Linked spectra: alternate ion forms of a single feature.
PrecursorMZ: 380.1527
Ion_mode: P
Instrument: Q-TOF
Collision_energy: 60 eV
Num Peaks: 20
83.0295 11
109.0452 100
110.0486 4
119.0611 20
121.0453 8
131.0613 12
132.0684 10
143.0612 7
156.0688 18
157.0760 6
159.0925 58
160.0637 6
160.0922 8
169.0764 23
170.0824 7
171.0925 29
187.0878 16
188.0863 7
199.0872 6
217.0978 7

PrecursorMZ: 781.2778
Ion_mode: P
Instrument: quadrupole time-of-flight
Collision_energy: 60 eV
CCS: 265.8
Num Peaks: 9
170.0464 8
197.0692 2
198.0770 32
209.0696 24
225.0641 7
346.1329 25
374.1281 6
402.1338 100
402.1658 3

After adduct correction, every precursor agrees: 379.1454 from 380.1527 as [M+H]+, 379.1443 from 781.2778 as [2M+Na]+.
{"formula": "C20H18FN5O2", "fragments": "from the [2M+Na]+ precursor, 402.1338 C20H18FN5NaO2+, 198.0770 C10H8N5+, 170.0464 C8H4N5+", "smiles": "O=C(Nc1ccccc1N1CCCC1=O)c1cn(Cc2cccc(F)c2)nn1"}
